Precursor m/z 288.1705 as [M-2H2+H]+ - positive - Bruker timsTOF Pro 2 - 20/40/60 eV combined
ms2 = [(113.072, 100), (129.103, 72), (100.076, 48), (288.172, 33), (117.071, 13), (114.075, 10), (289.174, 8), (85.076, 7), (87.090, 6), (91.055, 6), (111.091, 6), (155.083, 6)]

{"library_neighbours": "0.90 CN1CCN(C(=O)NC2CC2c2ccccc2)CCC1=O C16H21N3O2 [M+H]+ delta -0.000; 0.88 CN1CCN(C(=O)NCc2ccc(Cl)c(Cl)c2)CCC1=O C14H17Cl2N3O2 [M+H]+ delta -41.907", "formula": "C16H25N3O2", "fragments": "113.072 C5H9N2O+, 100.076 C5H10NO+, 85.076 C4H9N2+", "smiles": "CCC(CC#N)NC(=O)C1CC(=O)N(C2CCCCC2)C1"}
